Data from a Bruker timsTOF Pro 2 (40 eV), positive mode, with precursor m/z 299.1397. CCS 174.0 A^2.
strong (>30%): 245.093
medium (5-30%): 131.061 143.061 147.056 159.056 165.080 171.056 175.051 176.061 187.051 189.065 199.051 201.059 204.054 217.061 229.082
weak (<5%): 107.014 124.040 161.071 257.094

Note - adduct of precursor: [M+H]+
Exact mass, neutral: 298.1317
Elemental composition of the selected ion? C17H19N2O3+
For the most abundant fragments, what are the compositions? 245.093 C13H13N2O3+, 217.061 C11H9N2O3+, 204.054 C10H8N2O3+, 199.051 C11H7N2O2+, 187.051 C10H7N2O2+, 175.051 C9H7N2O2+, 171.056 C10H7N2O+, 159.056 C9H7N2O+
Peak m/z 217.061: C11H9N2O3+
For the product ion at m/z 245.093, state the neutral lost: C4H6
Which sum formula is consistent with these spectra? C17H18N2O3
RDBE: 10
Which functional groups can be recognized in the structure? benzene ring
What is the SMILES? O=c1ccc(-c2ccc3c(c2)OCCCO3)nn1CC1CC1
